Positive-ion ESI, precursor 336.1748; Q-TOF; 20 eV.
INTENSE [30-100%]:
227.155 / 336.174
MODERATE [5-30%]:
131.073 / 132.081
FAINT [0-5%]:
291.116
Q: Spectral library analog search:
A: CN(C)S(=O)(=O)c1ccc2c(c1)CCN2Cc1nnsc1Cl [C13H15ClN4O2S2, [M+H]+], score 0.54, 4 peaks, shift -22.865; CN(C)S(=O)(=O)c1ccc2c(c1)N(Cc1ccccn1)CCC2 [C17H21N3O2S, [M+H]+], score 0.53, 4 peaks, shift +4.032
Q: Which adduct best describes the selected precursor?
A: [M+H]+
Q: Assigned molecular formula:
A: C17H25N3O2S
Q: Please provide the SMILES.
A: CCNS(=O)(=O)c1ccc2c(c1)N(CC(C)(C)CCC#N)CC2
